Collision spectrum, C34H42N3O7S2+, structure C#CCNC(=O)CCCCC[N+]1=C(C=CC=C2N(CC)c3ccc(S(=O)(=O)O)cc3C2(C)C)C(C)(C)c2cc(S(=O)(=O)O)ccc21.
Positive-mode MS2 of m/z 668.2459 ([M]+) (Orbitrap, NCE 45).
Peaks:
(54.034, 9)(C3H4N+) (56.049, 11)(C3H6N+) (69.070, 8)(C5H9+) (70.065, 10)(C4H8N+) (71.085, 6)(C5H11+) (82.029, 6)(C4H4NO+) (96.081, 7)(C6H10N+) (110.060, 10)(C6H8NO+) (152.107, 100)(C9H14NO+) (195.105, 28) (196.112, 15) (210.128, 6)(C15H16N+) (211.136, 13) (252.070, 48)(C12H14NO3S+) (276.070, 18)(C14H14NO3S+) (278.085, 10)(C14H16NO3S+) (292.065, 15) (292.102, 14)(C15H18NO3S+) (293.166, 6)(C19H21N2O+) (638.201, 7)(C32H36N3O7S2+)
